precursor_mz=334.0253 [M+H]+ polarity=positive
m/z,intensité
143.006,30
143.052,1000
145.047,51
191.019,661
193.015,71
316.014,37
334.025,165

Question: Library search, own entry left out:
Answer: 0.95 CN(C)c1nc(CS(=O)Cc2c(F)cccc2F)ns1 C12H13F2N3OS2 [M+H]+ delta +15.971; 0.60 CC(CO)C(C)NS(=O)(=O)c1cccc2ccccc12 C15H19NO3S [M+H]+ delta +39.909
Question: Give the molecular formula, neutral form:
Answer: C12H13ClFN3OS2
Question: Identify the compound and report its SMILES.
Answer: CN(C)c1nc(CS(=O)Cc2c(F)cccc2Cl)ns1
Question: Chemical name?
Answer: 3-{[(2-chloro-6-fluorophenyl)methanesulfinyl]methyl}-N,N-dimethyl-1,2,4-thiadiazol-5-amine
Question: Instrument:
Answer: Bruker timsTOF Pro 2
Question: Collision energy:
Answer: 20 eV
Question: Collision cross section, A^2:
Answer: 163.1
